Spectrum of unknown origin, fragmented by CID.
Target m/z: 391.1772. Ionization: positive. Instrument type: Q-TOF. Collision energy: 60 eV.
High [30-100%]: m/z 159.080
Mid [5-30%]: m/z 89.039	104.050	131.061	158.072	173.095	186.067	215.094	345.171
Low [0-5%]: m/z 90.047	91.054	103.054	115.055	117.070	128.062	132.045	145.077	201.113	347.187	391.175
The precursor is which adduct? [M+H]+
Which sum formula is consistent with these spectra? C22H22N4O3
Structure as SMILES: Cc1cc(-n2cncn2)ccc1C(=O)N1CCC(C(=O)O)(c2ccccc2)CC1
Exam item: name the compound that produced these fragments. 1-[2-methyl-4-(1H-1,2,4-triazol-1-yl)benzoyl]-4-phenylpiperidine-4-carboxylic acid
